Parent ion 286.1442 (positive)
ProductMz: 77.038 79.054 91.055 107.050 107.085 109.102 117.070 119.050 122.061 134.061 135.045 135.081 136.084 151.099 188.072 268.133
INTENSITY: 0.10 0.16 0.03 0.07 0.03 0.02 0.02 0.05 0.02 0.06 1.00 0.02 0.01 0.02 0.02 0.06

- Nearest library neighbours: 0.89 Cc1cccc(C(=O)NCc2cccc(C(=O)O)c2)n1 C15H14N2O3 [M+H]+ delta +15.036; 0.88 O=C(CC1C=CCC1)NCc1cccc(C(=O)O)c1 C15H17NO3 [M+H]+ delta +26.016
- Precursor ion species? [M+H]+
- What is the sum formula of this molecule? C17H19NO3
- Unsaturation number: 9
- SMILES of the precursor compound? O=C(O)c1cccc(CNC(=O)C2C3C4CCC(C4)C23)c1
- MS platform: Bruker timsTOF Pro 2
- Collision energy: 40 eV
- Collision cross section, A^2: 173.3
